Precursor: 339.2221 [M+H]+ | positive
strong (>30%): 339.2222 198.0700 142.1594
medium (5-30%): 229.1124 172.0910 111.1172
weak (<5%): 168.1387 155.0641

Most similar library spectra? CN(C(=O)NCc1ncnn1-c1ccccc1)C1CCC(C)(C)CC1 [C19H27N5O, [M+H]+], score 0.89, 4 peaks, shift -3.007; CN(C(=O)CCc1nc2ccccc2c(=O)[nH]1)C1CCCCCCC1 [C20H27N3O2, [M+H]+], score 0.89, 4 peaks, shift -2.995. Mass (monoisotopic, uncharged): 338.2140. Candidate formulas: C17H30N4OS (+2.3 ppm), C16H32ClFN2O2 (+3.5 ppm), C19H28F2N2O (-6.3 ppm), C10H27FN10S (+6.9 ppm), C18H31N2O2P (+7.4 ppm); 22 CHNOPSFCl formulas within 10 ppm. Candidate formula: C17H30N4OS. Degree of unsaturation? 5. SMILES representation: C1CCCCC1C(C)N(C)C(=O)NCc1nnc(C(C)(C)C)s1. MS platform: Bruker timsTOF Pro 2. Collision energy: 20 eV. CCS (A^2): 191.0.
